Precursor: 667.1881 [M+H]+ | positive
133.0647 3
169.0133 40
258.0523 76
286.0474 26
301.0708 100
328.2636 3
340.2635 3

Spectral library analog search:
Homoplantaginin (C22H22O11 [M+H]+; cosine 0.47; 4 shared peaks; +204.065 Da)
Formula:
C30H34O17
Major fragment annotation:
301.0708 C16H13O6+, 286.0474 C15H10O6+, 258.0523 C14H10O5+, 169.0133 C7H5O5+
Molecule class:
Flavonoids / Flavonoid glycosides
What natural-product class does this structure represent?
Shikimates and Phenylpropanoids > Flavonoids
Identify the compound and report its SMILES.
COc1ccc(-c2cc(=O)c3c(O)cc(OC4OC(CO)C(O)C(O)C4OC4OC(COC(C)=O)C(O)C(O)C4O)c(O)c3o2)cc1
Can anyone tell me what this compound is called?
7-[2-O-(6-O-Acetyl-beta-D-allopyranosyl)-beta-D-glucopyranosyloxy]-5,8-dihydroxy-4'-methoxyflavone
Most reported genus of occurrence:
Sideritis
Which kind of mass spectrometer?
Orbitrap ID-X, MSn scans merged into one pseudo-MS2
Collision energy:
NCE 20/30/40/60 merged
